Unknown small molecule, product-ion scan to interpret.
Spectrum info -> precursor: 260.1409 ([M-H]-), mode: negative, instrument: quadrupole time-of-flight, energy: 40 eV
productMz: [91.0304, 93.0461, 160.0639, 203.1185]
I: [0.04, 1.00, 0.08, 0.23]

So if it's [M-H]-, the molecule itself is 260.1409 + 1.0073 = 261.1482 Da.
Formula: C14H19N3O2, +1.7 ppm, RDBE 7 (one of 8 candidates at 10 ppm).
The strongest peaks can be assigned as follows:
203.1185 C12H15N2O-, loss of C2H3NO
160.0639 C9H8N2O-, loss of C5H10NO
93.0461 C5H5N2-, loss of C9H13NO2
91.0304 C5H3N2-, loss of C9H15NO2
Likely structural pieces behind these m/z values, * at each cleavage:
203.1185 *c1cccc(NC(=O)C2CC2CCC)n1
160.0639 *c1cccc(NC(=O)C2CC2*)n1
93.0461 *Nc1cccc(*)n1
91.0304 *Nc1cccc(*)n1
Record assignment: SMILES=CCCC1CC1C(=O)Nc1cccc(C(=O)NC)n1; formula=C14H19N3O2
